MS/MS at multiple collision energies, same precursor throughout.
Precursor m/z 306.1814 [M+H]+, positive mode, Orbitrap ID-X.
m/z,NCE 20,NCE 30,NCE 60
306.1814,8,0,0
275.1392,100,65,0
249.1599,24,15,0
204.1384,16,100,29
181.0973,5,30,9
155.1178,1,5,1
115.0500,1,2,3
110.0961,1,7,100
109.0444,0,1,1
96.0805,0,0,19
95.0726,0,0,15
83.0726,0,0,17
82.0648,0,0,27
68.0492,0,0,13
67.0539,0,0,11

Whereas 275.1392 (C15H19N2O3+) is the most intense fragment under gentle conditions, 110.0961 (C7H12N+) prevails under harsh ones.
Which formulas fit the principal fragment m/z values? 275.1392 C15H19N2O3+, 249.1599 C14H21N2O2+, 204.1384 C13H18NO+, 181.0973 C9H13N2O2+, 110.0961 C7H12N+, 96.0805 C6H10N+, 95.0726 C6H9N+, 83.0726 C5H9N+. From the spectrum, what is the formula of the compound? C16H23N3O3. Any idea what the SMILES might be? c1cccc(OCC2CCN(CC(=O)NC(=O)NC)CC2)c1.
